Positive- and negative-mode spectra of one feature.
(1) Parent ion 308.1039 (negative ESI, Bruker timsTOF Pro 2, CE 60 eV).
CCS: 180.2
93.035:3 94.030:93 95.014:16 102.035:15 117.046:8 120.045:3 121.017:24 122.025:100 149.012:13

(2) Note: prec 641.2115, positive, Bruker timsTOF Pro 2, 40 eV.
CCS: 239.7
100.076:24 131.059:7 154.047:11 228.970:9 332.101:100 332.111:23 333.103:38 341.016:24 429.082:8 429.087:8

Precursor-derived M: 309.1112 from 308.1039 as [M-H]-; 309.1111 from 641.2115 as [2M+Na]+.
Question: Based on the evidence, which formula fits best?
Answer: C17H15N3O3
Question: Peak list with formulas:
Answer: from the [M-H]- precursor, 149.012 C7H3NO3-; 122.025 C6H4NO2-; 121.017 C6H3NO2-; 102.035 C7H4N-; 94.030 C5H4NO-
Question: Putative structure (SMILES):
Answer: c1c(NC(=O)CNc2cccc(C#N)c2)ccc2c1OCCO2
